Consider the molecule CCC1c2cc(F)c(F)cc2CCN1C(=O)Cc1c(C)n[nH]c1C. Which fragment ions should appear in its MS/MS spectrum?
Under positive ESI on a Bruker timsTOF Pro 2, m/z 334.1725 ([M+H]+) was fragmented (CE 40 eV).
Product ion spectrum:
INTENSE [>30%]: 109.0765. MODERATE [5-30%]: 181.0821, 153.0514, 137.0715, 334.1728, 168.0623. FAINT [<5%]: 198.1091, 141.0517, 127.0356, 69.0575, 68.0496.
Ion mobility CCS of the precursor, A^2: 186.2
